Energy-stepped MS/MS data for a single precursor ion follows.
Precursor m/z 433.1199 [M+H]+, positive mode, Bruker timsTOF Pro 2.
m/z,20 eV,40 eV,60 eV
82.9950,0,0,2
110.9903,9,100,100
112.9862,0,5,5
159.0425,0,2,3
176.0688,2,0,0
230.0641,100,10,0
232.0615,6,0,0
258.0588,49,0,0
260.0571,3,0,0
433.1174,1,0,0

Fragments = 258.0588 C14H12NO2S+; 110.9903 C5H3OS+
Formula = C22H19F3N2O2S
Smiles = O=C(NC(Cc1ccccc1)C(=O)NCc1cccc(C(F)(F)F)c1)c1cccs1
